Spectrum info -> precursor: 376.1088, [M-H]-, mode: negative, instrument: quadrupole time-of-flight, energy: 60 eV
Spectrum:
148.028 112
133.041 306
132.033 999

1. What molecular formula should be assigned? C16H19N5O4S
2. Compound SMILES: CCn1cc(C2OCCC2NS(=O)(=O)c2ccc3[nH]c(=O)[nH]c3c2)cn1
